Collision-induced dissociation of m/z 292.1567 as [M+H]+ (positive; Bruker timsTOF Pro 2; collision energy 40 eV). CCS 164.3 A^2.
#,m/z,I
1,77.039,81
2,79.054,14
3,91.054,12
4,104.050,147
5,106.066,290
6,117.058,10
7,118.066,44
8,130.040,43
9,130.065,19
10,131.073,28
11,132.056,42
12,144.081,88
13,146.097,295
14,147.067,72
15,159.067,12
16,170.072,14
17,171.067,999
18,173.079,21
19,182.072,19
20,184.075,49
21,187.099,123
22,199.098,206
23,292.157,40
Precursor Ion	C17H18N5+
Fragments	199.098 C11H11N4+, 171.067 C9H7N4+, 146.097 C10H12N+, 106.066 C7H8N+, 104.050 C7H6N+
Formula	C17H17N5
Smiles	c1ccc(N2CCC(Nc3ccc4nccnc4n3)C2)cc1
